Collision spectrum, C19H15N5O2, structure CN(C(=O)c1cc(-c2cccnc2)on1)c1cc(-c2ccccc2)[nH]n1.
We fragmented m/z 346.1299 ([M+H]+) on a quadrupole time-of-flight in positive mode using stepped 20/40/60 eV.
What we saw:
MZ: 78.035 103.055 106.029 115.055 117.051 118.065 128.050 130.065 131.061 143.063 172.088 173.035 185.059 200.083 346.131
RA: 15 5 26 8 11 5 5 6 5 13 94 24 12 100 85
ann: [C5H4N+] - - - - - [C9H6N+] - [C8H7N2+] [C9H7N2+] [C10H10N3+] [C9H5N2O2+] - [C11H10N3O+] [C19H16N5O2+]
CCS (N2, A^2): 188.2
